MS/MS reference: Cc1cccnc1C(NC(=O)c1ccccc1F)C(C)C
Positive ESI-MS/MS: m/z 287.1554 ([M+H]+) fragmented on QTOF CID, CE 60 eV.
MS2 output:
**minor, 0-5%** 94.065, 121.077, 65.039, 74.016, 131.072, 130.066
**moderate, 5-30%** 123.025, 92.050, 79.055, 148.113, 117.058, 77.039, 75.023, 120.082, 91.055
**major, 30-100%** 118.066, 107.073, 106.066, 132.082, 95.030
